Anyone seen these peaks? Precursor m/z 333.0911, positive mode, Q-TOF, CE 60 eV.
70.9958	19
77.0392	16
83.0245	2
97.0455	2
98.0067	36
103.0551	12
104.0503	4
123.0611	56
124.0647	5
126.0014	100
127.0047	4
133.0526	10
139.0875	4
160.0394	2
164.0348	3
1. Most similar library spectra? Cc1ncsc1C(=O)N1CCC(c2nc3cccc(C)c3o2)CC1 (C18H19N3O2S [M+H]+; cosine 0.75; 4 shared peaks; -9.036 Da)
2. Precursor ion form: [M+H]+
3. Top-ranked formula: C16H16N2O4S
4. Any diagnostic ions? 77.0392 = phenyl
5. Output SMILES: CCOC(=O)c1ccc2c(c1)N(C(=O)c1scnc1C)CCO2
